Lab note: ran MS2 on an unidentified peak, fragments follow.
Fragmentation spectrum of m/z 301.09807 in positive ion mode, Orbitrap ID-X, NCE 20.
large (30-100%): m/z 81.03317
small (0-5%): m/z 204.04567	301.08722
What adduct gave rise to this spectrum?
[M+H]+
Identify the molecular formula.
C16H13FN2O3
Compound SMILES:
c1ccc(CNC(=O)Cc2cc(-c3ccc(F)cc3)on2)o1
